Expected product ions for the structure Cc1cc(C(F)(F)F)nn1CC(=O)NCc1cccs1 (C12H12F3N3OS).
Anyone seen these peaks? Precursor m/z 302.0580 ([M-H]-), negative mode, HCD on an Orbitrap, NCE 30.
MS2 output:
302.0566	19 [C12H11F3N3OS-]
207.0375	3
189.0271	3
163.0478	87 [C6H6F3N2-]
161.0322	3 [C6H4F3N2-]
149.0322	51 [C5H4F3N2-]
143.0416	100 [C6H5F2N2-]
138.0011	8 [C6H4NOS-]
123.0355	4 [C6H4FN2-]
110.0062	5 [C5H4NS-]
82.9954	18 [C4H3S-]
68.9951	5 [CF3-]
41.9980	4 [CNO-]
